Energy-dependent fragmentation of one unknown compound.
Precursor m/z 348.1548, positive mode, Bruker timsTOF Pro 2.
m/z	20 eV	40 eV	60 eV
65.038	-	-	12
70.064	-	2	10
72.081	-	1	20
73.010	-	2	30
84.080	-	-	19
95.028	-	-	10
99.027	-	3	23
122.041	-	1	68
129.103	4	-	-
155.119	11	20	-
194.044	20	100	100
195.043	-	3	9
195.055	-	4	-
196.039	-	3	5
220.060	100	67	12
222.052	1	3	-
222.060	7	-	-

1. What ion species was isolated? [M+H]+
2. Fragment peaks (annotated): 220.060 C12H11FNS+, 95.028 C6H4F+, 84.080 C5H10N+, 72.081 C4H10N+
3. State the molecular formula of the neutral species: C18H22FN3OS
4. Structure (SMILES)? Cc1nc(-c2ccc(F)cc2)sc1C(C)NCC(=O)N1CCCC1
